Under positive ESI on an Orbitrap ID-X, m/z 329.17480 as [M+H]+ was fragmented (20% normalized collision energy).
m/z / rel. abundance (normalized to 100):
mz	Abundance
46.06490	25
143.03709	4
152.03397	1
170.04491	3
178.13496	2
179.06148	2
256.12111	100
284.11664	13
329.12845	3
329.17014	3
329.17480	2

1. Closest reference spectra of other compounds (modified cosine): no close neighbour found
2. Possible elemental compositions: C8H25ClN10S (+0.7 ppm), C18H26F2OS (+0.9 ppm), C15H25ClN4O2 (+2.8 ppm), C15H24F4O3 (+4.2 ppm); 20 CHNOPSFCl formulas within 5 ppm
3. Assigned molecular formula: C15H25ClN4O2
4. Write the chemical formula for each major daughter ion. 284.11664 C13H19ClN3O2+; 256.12111 C12H19ClN3O+; 143.03709 C6H8ClN2+; 46.06490 C2H8N+
5. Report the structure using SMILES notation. c1(C)c(Cl)c(C)nn1CC(=O)NC(CC(C)C)C(=O)N(C)C
